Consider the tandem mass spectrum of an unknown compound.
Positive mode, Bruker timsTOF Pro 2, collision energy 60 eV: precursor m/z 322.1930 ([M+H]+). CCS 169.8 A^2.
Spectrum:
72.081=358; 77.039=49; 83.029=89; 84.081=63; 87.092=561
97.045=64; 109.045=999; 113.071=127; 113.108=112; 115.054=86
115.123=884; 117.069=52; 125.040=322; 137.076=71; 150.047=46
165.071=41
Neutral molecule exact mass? 321.1853. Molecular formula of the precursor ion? C17H25FN3O2+. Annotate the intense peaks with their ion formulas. 125.040 C7H6FO+, 115.123 C6H15N2+, 113.108 C6H13N2+, 113.071 C5H9N2O+, 109.045 C7H6F+, 87.092 C4H11N2+, 83.029 C5H4F+, 72.081 C4H10N+. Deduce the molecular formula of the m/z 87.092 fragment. C4H11N2+. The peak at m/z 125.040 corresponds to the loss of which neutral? C10H19N3O. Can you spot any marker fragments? 109.045 = fluorobenzyl. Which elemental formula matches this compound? C17H24FN3O2. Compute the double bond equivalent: 7. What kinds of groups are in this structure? tertiary amine, urea, benzene ring, aryl fluoride. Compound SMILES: CN1CCCN(C(=O)NC2CCCOc3ccc(F)cc32)CC1.
